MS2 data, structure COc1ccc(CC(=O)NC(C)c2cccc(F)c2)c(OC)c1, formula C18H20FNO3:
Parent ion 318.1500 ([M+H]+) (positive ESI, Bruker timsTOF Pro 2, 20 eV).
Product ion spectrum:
mz 123.061 intens 15 C8H8F+
mz 140.088 intens 3 C8H11FN+
mz 151.076 intens 100
mz 196.097 intens 18 C10H14NO3+
mz 318.150 intens 17 C18H21FNO3+
Ion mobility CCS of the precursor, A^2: 177.6
